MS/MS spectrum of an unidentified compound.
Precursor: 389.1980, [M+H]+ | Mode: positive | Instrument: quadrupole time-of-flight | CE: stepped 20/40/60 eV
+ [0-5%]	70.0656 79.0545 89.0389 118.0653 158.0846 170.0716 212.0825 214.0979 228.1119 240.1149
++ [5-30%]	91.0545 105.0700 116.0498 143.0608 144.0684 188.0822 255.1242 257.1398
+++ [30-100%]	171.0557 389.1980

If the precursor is [M+H]+, then M = 389.1980 - 1.0073 = 388.1907 Da.
88 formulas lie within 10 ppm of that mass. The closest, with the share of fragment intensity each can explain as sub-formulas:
C20H25FN4O3 -0.9 ppm, 99%
C23H24N4O2 +2.1 ppm, 99%
C21H29N2O3P -2.2 ppm, 75%
C22H29ClN2O2 -2.7 ppm, 75%
C13H22F2N10O2 +3.1 ppm, 56%
Equal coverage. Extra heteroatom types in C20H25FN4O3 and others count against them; C23H24N4O2 stands (+2.1 ppm, RDBE 14).
Diagnostic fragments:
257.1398 C14H17N4O+, loss of C9H8O
255.1242 C14H15N4O+, loss of C9H10O
188.0822 C10H10N3O+, loss of C13H15NO
171.0557 C10H7N2O+, loss of C13H18N2O
144.0684 C9H8N2+, loss of C14H17N2O2
143.0608 C9H7N2+, loss of C14H18N2O2
116.0498 C8H6N+, loss of C15H19N3O2
105.0700 C8H9+, loss of C15H16N4O2
91.0545 C7H7+, loss of C16H18N4O2; benzyl/tropylium
Pieces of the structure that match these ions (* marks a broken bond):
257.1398 *N1CCC(NC(=O)c2ccc(-n3ccnc3)cc2)C1
255.1242 *N1CCC(NC(=O)c2ccc(-n3ccnc3)cc2)C1
188.0822 *NC(=O)c1ccc(-n2ccnc2)cc1
171.0557 *C(=O)c1ccc(-n2ccnc2)cc1
Record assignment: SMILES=O=C(NC1CCN(C(=O)CCc2ccccc2)C1)c1ccc(-n2ccnc2)cc1; formula=C23H24N4O2
